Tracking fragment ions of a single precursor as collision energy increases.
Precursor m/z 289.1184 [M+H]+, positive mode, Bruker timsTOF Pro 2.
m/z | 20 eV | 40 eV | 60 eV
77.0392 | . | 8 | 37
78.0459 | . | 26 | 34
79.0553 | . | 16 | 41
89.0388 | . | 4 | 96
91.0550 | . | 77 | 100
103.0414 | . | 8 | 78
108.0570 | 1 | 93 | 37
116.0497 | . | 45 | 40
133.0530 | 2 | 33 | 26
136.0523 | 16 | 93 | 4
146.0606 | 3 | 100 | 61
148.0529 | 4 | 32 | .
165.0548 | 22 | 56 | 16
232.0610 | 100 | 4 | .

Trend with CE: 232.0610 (C12H10NO4+) dominant early, 91.0550 (C7H7+) dominant late.
{"fragments": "232.0610 C12H10NO4+; 146.0606 C9H8NO+; 136.0523 C8H8O2+; 108.0570 C7H8O+; 91.0550 C7H7+; 89.0388 C7H5+; 79.0553 C6H7+; 78.0459 C6H6+", "formula": "C15H16N2O4", "smiles": "COc1ccc(OC)c(-c2cc(C(=O)NC3CC3)no2)c1"}
